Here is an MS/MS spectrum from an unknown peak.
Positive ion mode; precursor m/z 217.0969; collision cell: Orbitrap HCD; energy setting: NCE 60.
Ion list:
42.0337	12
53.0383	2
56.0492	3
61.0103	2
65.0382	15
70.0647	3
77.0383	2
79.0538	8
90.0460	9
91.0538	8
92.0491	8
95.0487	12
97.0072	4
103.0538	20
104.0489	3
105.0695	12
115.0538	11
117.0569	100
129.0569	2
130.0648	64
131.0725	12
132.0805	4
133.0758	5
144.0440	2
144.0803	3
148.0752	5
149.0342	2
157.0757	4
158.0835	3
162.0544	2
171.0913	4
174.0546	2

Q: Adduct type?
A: [M+H]+
Q: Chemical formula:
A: C12H12N2O2
Q: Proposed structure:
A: Cc1cc(C)n(-c2ccc(C(=O)O)cc2)n1
